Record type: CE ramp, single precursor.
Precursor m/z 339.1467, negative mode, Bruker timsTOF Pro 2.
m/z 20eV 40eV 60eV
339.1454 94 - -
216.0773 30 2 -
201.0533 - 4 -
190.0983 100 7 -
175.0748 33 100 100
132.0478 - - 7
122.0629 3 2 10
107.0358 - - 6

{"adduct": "[M-H]-", "fragments": "216.0773 C11H10N3O2-, 190.0983 C10H12N3O-, 122.0629 C7H8NO-", "formula": "C18H20N4O3", "smiles": "COc1cccc(NC(=O)Cc2c(C)nc3c(c2C)c(=O)[nH]n3C)c1"}
